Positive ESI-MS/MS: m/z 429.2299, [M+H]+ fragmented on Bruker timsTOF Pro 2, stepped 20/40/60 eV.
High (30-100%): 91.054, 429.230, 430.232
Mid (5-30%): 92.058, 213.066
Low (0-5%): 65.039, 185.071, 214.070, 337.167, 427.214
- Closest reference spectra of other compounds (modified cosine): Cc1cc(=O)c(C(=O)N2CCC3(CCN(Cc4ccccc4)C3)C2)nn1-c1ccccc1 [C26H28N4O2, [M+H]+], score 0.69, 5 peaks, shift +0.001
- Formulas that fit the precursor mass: C26H28N4O2 (+3.3 ppm), C18H38ClN2O5P (+4.5 ppm), C28H29FN2O (-8.8 ppm), C18H29FN6O5 (+10.0 ppm); 108 CHNOPSFCl formulas within 10 ppm
- Which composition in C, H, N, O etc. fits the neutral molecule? C26H28N4O2
- double_bond_equivalents: 15
- Inferred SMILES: O=C(c1ccc2c(=O)n3c(nc2c1)CCC3)N1CCC2(CCN(Cc3ccccc3)C2)C1
